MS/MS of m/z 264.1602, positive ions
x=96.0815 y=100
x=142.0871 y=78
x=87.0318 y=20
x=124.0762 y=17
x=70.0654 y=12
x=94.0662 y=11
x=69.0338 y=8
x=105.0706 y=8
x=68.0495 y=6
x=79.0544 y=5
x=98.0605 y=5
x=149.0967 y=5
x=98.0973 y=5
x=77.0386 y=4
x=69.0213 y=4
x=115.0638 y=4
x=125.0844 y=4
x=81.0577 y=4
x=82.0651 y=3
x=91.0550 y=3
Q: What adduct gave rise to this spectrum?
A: [M+H]+
Q: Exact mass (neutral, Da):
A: 263.1521
Q: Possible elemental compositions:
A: C8H21N7OS (+0.4 ppm), C15H21NO3 (+3.0 ppm), C10H22ClN5O (+6.2 ppm), C9H22N5O2P (+6.9 ppm); 9 CHNOPSFCl formulas within 10 ppm
Q: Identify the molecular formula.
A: C15H21NO3
Q: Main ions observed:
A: 142.0871 C7H12NO2+, 96.0815 C6H10N+, 87.0318 C3H5NO2+
Q: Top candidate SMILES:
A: Cc1ccc(C)c(OCCN2CCC(C(=O)O)C2)c1
Q: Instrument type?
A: Bruker timsTOF Pro 2
Q: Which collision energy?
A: 40 eV
Q: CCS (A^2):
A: 165.2
